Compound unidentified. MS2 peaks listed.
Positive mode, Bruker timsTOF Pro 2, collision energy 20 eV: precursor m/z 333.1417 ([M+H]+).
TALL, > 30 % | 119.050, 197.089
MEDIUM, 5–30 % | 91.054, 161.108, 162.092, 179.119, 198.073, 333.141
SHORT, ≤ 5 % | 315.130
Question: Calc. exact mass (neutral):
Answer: 332.1336
Question: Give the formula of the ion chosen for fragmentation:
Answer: C18H19F2N2O2+
Question: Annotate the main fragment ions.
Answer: 198.073 C10H10F2NO+; 197.089 C10H11F2N2+; 119.050 C8H7O+
Question: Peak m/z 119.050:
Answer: C8H7O+
Question: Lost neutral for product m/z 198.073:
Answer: C8H9NO
Question: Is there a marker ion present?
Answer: 91.054 = benzyl/tropylium
Question: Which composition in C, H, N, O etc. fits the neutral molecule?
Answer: C18H18F2N2O2
Question: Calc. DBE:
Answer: 10
Question: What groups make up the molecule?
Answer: amide, benzene ring, aryl fluoride
Question: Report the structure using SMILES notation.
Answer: Cc1cccc(C(=O)NCCNC(=O)Cc2cc(F)ccc2F)c1
